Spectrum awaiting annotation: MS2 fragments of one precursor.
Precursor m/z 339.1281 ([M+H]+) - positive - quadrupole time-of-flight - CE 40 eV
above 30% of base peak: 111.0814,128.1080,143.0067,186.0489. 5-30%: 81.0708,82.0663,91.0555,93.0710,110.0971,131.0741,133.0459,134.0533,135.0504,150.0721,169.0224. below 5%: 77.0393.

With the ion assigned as [M+H]+, the free molecule has mass 339.1281 - 1.0073 = 338.1208.
69 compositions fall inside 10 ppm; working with C17H20ClFN2O2 (+3.2 ppm; RDBE 8).
My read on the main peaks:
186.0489 C9H10ClFN+, loss of C8H11NO2
143.0067 C7H5ClF+, loss of C10H16N2O2
134.0533 C9H7F+, loss of C8H14ClN2O2
128.1080 C7H14NO+, loss of C10H7ClFNO
111.0814 C7H11O+, loss of C10H10ClFN2O
These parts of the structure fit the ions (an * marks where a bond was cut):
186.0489 *NC1CC1c1c(F)cccc1Cl
143.0067 *C(*)c1c(F)cccc1Cl
134.0533 *c1cccc(F)c1C1CC1*
128.1080 *NC1CC12CCOCC2
This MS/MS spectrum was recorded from O=C(NC1CC1c1c(F)cccc1Cl)NC1CC12CCOCC2, which has the formula C17H20ClFN2O2.
